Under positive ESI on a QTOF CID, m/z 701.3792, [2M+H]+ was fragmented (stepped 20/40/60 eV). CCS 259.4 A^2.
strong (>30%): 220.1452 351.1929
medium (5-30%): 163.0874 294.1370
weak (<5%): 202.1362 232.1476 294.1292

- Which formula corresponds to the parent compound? C19H22N6O
- Please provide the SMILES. Cn1ccnc1C1C(CNc2cccnc2C#N)CCC(=O)N1C1CC1
